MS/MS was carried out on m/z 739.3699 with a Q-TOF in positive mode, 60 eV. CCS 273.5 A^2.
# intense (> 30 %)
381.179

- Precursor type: [2M+Na]+
- Based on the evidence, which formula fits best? C20H26N2O4
- Note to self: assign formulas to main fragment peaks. 381.179 C20H26N2NaO4+
- Ring/double-bond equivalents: 9
